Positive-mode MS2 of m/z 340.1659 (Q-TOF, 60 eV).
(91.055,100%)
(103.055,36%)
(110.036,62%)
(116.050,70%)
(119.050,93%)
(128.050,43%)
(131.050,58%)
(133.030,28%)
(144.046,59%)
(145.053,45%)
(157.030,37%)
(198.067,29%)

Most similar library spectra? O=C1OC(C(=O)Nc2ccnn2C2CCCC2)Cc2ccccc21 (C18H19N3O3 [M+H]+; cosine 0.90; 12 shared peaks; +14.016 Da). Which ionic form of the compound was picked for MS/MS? [M+H]+. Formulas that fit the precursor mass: C10H23FN7O3P (+0.7 ppm), C19H21N3O3 (+1.0 ppm), C17H18FN7 (-6.3 ppm), C14H27FNO5P (-7.3 ppm); 45 CHNOPSFCl formulas within 10 ppm. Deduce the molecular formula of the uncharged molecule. C19H21N3O3. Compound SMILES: O=C1OC(C(=O)Nc2ccnn2C2CCCCC2)Cc2ccccc21. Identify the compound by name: N-(1-cyclohexyl-1H-pyrazol-5-yl)-1-oxo-3,4-dihydro-1H-2-benzopyran-3-carboxamide.
